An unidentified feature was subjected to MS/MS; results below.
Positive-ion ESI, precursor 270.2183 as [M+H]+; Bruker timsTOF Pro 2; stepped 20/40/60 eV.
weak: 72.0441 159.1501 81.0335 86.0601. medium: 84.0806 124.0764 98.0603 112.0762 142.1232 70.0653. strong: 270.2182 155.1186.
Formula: C14H27N3O2
Which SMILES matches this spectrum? CNC1CC(C(=O)NCCN2CCOC(C)(C)C2)C1
Can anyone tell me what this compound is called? N-[2-(2,2-dimethylmorpholin-4-yl)ethyl]-3-(methylamino)cyclobutane-1-carboxamide
